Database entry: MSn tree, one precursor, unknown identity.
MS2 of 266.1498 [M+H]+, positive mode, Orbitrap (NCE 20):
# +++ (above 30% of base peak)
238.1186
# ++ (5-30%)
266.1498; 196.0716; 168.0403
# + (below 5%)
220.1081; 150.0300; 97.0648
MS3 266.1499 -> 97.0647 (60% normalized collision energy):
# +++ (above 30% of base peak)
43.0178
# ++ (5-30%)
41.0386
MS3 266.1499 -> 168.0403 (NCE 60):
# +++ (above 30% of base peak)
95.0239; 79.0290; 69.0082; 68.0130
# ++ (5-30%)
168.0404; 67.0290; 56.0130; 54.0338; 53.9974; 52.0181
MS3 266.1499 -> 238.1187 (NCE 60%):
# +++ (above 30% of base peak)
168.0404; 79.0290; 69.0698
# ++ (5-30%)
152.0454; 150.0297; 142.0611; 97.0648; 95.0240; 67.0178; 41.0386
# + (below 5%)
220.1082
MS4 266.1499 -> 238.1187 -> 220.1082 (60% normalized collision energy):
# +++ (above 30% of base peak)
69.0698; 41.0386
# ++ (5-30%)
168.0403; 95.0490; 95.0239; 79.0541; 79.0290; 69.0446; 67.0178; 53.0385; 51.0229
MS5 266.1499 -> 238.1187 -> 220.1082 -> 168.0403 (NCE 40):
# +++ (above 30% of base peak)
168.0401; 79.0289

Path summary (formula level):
C13H20N3O3+ -(C7H11N3O2)-> C6H9O+
C13H20N3O3+ -(C7H14)-> C6H6N3O3+
C13H20N3O3+ -(C2H4)-> C11H16N3O3+ -(H2O)-> C11H14N3O2+
Q: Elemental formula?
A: C13H19N3O3
Q: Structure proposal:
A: CCOC(=O)c1[nH]nc(NC(=O)C(C)C2CC2)c1C
